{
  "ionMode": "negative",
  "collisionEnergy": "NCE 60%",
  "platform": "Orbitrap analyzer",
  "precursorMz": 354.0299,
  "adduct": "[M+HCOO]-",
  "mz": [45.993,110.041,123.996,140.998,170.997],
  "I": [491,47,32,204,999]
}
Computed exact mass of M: 309.0316. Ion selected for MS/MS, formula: C14H10ClFN3O5-. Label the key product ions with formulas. 170.997 C6H4ClN2O2-, 123.996 C6H3ClN-, 110.041 C6H5FN-, 45.993 NO2-. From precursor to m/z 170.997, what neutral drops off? C8H6FNO3. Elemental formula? C13H9ClFN3O3. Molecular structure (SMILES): c1cc(Cl)c([N+](=O)[O-])cc1NC(=O)Nc1ccc(F)cc1. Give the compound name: DTHIB.
